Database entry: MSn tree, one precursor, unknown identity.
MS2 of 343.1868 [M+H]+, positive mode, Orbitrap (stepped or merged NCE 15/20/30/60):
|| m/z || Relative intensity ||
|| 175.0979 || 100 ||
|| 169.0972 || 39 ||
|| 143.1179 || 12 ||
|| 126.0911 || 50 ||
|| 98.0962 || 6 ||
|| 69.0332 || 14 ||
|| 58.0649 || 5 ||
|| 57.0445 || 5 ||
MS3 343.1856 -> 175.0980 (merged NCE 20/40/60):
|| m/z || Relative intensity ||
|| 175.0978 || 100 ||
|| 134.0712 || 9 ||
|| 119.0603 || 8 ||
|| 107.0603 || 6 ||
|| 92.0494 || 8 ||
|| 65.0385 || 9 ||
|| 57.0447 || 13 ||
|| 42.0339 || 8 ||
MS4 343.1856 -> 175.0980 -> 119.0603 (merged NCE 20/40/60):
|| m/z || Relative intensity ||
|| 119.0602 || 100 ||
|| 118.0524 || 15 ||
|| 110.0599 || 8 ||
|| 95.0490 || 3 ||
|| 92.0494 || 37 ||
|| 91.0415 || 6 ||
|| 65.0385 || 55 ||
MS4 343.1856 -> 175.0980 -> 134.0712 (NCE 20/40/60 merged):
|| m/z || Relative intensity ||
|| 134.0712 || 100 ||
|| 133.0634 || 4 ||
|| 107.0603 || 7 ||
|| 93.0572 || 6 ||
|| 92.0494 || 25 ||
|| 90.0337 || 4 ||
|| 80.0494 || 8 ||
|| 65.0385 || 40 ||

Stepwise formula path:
C17H23N6O2+ -(C8H12N2O2)-> C9H11N4+ -(C2H4N2)-> C7H7N2+
C17H23N6O2+ -(C8H12N2O2)-> C9H11N4+ -(C2H3N)-> C7H8N3+
- Which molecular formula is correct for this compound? C17H22N6O2
- Identify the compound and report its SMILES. Cc1nc(-c2cccc(NC(=O)NC(C)CN3CCCC3=O)c2)n[nH]1
